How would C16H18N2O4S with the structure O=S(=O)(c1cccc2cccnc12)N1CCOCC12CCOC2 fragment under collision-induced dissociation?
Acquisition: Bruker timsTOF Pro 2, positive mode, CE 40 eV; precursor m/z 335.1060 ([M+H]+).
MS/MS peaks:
mass/charge,RelativeIntensity [%]
83.0495,28
112.0764,3
128.0506,100
142.0876,2
160.0223,3
176.0172,10
192.0123,59
210.0225,3
235.0547,14
253.0647,6
